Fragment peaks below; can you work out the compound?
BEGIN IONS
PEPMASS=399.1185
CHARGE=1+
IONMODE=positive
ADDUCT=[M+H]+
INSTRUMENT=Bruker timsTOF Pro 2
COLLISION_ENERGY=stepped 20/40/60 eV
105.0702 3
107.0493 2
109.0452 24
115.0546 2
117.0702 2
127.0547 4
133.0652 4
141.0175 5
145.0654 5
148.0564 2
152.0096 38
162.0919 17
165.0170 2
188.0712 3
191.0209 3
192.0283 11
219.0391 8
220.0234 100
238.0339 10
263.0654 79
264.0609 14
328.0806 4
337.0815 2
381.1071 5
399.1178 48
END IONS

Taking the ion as [M+H]+, the neutral mass is 399.1185 - 1.0073 = 398.1112 Da.
187 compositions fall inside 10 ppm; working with C21H19FN2O3S (+3.0 ppm; RDBE 13).
Working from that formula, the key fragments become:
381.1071 C21H18FN2O2S+, loss of water (H2O)
263.0654 C13H12FN2OS+, loss of C8H8O2
220.0234 C11H7FNOS+, loss of C10H13NO2
219.0391 C11H8FN2S+, loss of C10H12O3
192.0283 C10H7FNS+, loss of C11H13NO3
127.0547 C10H7+, loss of C11H13FN2O3S
109.0452 C7H6F+, loss of C14H14N2O3S; fluorobenzyl
Fragment-to-structure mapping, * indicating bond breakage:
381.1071 *c1cccc(C2CN(C(=O)c3csc(Cc4ccccc4F)n3)CCO2)c1
220.0234 *C(=O)c1csc(Cc2ccccc2F)n1
192.0283 *c1csc(Cc2ccccc2F)n1
109.0452 *Cc1ccccc1F
Identified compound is 3-(4-{2-[(2-fluorophenyl)methyl]-1,3-thiazole-4-carbonyl}morpholin-2-yl)phenol; C21H19FN2O3S; O=C(c1csc(Cc2ccccc2F)n1)N1CCOC(c2cccc(O)c2)C1
